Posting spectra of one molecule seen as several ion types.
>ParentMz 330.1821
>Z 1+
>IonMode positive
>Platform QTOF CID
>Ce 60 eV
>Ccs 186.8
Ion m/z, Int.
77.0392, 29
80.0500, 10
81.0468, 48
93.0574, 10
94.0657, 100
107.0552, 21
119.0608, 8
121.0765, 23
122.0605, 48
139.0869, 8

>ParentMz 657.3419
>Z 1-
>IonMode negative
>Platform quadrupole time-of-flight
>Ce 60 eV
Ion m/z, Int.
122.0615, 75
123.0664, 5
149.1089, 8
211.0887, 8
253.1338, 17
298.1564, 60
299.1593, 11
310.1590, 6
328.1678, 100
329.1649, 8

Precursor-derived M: 329.1748 from 330.1821 as [M+H]+; 329.1746 from 657.3419 as [2M-H]-.
Top-ranked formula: C18H23N3O3. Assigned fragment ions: from the [2M-H]- precursor, 328.1678 C18H22N3O3-; 298.1564 C17H20N3O2-; 253.1338 C16H17N2O-; 149.1089 C9H13N2-; 122.0615 C7H8NO-. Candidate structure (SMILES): Cc1ccc(O)c(NC(=O)C2CCOC2c2cnn(C(C)C)c2)c1.
